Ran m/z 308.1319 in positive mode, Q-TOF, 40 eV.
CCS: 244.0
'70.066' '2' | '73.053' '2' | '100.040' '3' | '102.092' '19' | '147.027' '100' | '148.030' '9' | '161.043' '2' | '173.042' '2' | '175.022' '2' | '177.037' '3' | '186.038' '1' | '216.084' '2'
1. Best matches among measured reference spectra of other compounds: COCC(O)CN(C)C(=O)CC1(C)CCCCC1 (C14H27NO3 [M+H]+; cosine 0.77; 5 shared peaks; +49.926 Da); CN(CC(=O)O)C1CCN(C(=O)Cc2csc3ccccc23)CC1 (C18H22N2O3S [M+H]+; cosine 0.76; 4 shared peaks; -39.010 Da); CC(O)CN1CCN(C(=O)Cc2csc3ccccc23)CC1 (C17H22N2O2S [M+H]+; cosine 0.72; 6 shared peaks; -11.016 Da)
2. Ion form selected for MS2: [M+H]+
3. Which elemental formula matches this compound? C16H21NO3S
4. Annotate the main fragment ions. 147.027 C9H7S+, 102.092 C5H12NO+
5. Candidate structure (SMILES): CCN(CC(OC)OC)C(=O)Cc1csc2ccccc12
